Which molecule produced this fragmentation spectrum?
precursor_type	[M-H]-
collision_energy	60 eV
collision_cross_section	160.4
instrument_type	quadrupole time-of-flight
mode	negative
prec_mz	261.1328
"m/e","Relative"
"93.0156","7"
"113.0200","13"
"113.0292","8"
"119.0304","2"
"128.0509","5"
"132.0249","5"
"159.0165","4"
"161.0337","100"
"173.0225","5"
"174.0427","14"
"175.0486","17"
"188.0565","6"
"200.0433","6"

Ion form [M-H]-; neutral M computed as 261.1328 + 1.0073 = 262.1401.
Filtering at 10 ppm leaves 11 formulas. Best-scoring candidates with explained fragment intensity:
C9H14N10 -0.8 ppm, 66%
C11H17F3N4 -1.7 ppm, 84%
C8H18N6O4 +4.3 ppm, 11%
C8H18F4N4O -6.1 ppm, 67%
C9H19FN6S +9.5 ppm, 11%
Scoring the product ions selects C11H17F3N4 (mass error -1.7 ppm, RDBE 4).
Explaining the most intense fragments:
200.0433 C8H5F3N3-, loss of C3H11N
188.0565 C8H7F3N2-, loss of C3H9N2
175.0486 C7H6F3N2-, loss of C4H10N2
174.0427 C7H5F3N2-, loss of C4H11N2
161.0337 C6H4F3N2-, loss of C5H12N2
Pretty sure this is NCCN1CCCC(c2cc(C(F)(F)F)[nH]n2)C1 - formula checks out as C11H17F3N4.
